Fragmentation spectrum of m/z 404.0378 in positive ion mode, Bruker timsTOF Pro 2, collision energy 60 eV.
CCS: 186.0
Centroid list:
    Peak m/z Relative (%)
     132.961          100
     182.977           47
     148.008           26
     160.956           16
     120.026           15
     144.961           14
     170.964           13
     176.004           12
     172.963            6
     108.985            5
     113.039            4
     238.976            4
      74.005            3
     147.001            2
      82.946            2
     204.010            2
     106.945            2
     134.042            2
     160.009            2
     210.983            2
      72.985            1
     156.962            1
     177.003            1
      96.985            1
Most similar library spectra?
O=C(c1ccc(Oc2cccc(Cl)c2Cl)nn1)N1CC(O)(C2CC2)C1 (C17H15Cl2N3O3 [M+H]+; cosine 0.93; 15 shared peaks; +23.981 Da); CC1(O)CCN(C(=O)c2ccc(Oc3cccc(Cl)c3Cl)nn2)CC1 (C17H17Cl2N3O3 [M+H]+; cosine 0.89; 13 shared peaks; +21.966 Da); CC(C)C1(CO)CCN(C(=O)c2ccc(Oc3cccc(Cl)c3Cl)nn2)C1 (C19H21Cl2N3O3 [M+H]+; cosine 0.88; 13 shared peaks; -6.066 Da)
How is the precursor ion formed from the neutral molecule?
[M+H]+
Which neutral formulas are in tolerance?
C16H13Cl2F2N3O3 (+0.8 ppm), C9H13Cl2F2N9OS (-0.9 ppm), C9H21Cl2FN3O5PS (+1.1 ppm), C14H10Cl2F3N7 (-5.4 ppm), C12H16ClF6NOS2 (+9.7 ppm); 225 CHNOPSFCl formulas within 10 ppm
From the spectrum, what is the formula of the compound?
C16H13Cl2F2N3O3
RDB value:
10
Enter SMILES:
O=C(c1ccc(Oc2cccc(Cl)c2Cl)nn1)N1CCOCC(F)(F)C1
